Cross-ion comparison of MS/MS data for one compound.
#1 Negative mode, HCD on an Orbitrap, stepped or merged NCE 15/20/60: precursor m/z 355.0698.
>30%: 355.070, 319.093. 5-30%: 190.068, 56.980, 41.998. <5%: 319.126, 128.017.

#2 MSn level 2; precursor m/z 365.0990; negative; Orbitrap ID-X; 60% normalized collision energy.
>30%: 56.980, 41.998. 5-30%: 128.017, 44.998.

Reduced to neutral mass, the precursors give 320.1004 from 355.0698 as [M+Cl]-, 320.1008 from 365.0990 as [M+HCOO]-.
FORMULA	C13H18F2N2O3S
FRAGMENTS	from the [M+HCOO]- precursor, 41.998 CNO-
SMILES	C1(F)(F)CCC(O)(CNC(=O)c2cnc(COC)s2)CC1
